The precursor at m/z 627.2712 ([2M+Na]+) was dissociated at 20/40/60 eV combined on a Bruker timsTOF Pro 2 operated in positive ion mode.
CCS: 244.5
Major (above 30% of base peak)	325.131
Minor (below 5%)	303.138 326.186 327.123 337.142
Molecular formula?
C12H22N4O3S
Deduce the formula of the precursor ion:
C24H44N8NaO6S2+
